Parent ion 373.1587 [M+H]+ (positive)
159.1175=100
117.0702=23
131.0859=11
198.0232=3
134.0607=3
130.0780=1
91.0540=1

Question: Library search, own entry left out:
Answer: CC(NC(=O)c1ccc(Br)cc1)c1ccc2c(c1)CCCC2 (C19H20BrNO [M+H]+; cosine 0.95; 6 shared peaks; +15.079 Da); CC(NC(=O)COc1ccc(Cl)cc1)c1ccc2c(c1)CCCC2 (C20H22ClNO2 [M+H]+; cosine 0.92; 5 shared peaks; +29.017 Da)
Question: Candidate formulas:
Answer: C20H24N2O3S (+1.8 ppm), C10H25FN8O2S2 (-3.1 ppm), C21H17FN6 (+4.2 ppm); 96 CHNOPSFCl formulas within 10 ppm
Question: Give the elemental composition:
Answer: C20H24N2O3S
Question: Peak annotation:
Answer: 159.1175 C12H15+; 131.0859 C10H11+; 117.0702 C9H9+
Question: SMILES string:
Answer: c1(C(C)NC(=O)c2cc(S(N)(=O)=O)ccc2C)ccc2c(c1)CCCC2
Question: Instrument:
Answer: Bruker timsTOF Pro 2
Question: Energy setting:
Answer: 40 eV
Question: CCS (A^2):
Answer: 197.7
